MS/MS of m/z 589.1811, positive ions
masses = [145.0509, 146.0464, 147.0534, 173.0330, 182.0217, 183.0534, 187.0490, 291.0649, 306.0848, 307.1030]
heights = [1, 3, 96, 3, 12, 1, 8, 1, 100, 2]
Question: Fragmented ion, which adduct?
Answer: [2M+Na]+
Question: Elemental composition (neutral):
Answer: C15H13N3O3
Question: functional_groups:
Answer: amide; methoxy; benzene ring; pyridine
Question: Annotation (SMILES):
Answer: COc1cccnc1NC(=O)Cc1noc2ccccc12
Question: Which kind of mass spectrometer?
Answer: Bruker timsTOF Pro 2
Question: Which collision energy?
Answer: 60 eV
Question: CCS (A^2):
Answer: 245.6
